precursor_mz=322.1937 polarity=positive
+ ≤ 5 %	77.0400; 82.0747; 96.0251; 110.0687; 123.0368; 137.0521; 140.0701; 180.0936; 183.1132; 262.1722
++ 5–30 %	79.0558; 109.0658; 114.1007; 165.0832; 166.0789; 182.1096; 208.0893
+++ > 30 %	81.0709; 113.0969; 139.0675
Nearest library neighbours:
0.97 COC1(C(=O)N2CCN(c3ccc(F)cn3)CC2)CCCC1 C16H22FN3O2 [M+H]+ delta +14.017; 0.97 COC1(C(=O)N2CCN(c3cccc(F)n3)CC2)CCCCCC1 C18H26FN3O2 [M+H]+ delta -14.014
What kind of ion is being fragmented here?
[M+H]+
exact_mass_neutral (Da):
321.1853
Formulas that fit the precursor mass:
C19H28ClNO (+1.5 ppm), C17H24FN3O2 (+3.6 ppm), C10H21F2N9O (+8.4 ppm); 19 CHNOPSFCl formulas within 10 ppm
Identify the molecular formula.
C17H24FN3O2
Output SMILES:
COC1(C(=O)N2CCN(c3cccc(F)n3)CC2)CCCCC1
Instrument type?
Bruker timsTOF Pro 2
Collision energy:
40 eV
CCS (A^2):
175.2
